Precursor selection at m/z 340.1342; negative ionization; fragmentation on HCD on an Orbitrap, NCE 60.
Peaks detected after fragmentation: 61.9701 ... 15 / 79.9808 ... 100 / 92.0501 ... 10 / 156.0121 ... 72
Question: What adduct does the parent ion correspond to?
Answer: [M-H]-
Question: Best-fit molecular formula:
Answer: C15H23N3O4S
Question: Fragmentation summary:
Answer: 156.0121 C6H6NO2S-, 92.0501 C6H6N-, 79.9808 H2NO2S-, 61.9701 NOS-
Question: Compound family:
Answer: Benzene and substituted derivatives / Benzenesulfonamides
Question: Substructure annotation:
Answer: amide, methoxy, tertiary amine, sulfonamide, benzene ring, pyrrolidine
Question: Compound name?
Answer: Levosulpiride
Question: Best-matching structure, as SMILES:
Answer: CCN1CCCC1CNC(=O)c1cc(S(N)(=O)=O)ccc1OC
